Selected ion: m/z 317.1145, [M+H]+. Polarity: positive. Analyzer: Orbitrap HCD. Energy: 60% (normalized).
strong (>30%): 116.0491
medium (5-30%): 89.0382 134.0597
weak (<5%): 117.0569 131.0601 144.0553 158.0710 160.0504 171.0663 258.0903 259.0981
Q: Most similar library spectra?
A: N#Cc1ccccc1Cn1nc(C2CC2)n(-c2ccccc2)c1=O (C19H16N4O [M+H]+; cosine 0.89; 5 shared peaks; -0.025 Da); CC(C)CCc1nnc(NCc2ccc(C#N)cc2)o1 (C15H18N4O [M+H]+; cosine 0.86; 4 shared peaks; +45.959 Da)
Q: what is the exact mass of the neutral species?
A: 316.1073
Q: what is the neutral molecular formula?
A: C17H12N6O
Q: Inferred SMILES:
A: N#Cc1ccccc1Cn1c(-c2nonc2N)nc2ccccc21
Q: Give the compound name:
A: 2-[2-(4-Amino-furazan-3-yl)-benzoimidazol-1-ylmethyl]-benzonitrile
